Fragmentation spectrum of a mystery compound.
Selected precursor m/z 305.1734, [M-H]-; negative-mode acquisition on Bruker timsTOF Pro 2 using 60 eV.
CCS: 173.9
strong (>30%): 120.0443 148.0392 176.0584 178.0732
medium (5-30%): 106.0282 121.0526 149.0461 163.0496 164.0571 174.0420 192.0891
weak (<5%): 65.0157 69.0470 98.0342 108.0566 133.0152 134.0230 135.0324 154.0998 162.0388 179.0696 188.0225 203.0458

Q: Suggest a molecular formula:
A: C14H22N6O2
Q: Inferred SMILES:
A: CCN(CC(=O)NC(C)(C)C)c1nc2c(cnn2C)c(=O)[nH]1
